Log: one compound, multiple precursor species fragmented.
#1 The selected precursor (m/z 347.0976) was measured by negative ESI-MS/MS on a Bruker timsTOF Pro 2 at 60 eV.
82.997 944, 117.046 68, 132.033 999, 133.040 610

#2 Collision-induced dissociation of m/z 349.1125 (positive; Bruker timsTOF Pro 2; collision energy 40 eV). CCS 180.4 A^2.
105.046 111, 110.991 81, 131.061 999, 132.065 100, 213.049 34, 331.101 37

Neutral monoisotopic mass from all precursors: 348.1049 from 347.0976 as [M-H]-, 348.1052 from 349.1125 as [M+H]+.
1. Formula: C19H16N4OS
2. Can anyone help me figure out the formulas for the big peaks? from the [M+H]+ precursor, 331.101 C19H15N4S+, 213.049 C12H9N2S+, 131.061 C8H7N2+, 110.991 C5H3OS+, 105.046 C6H5N2+
3. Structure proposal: O=C(Nc1ccccc1NCc1cn2ccccc2n1)c1cccs1
4. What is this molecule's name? N-{2-[({imidazo[1,2-a]pyridin-2-yl}methyl)amino]phenyl}thiophene-2-carboxamide
